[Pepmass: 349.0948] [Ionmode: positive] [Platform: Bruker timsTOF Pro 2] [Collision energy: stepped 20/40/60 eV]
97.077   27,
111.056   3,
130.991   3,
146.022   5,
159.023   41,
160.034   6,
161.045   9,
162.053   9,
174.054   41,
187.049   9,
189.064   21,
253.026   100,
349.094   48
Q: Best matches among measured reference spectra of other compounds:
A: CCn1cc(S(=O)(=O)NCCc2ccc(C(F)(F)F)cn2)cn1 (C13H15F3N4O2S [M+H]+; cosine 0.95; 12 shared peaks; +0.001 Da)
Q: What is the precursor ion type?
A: [M+H]+
Q: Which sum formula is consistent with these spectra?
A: C13H15F3N4O2S
Q: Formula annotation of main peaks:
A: 253.026 C8H8F3N2O2S+, 189.064 C8H8F3N2+, 187.049 C8H6F3N2+, 174.054 C8H7F3N+, 97.077 C5H9N2+
Q: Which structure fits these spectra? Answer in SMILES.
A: CCn1cc(S(=O)(=O)NCCc2cc(C(F)(F)F)ccn2)cn1
